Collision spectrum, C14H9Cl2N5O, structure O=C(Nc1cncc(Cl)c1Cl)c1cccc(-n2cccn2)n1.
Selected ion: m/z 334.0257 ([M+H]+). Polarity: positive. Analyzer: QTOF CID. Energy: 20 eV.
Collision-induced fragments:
high	172.0513 [C9H6N3O+], 298.0497 [C14H9ClN5O+], 144.0564 [C8H6N3+], 334.0265 [C14H10Cl2N5O+]
low	190.0614, 316.0158 [C14H8Cl2N5+]
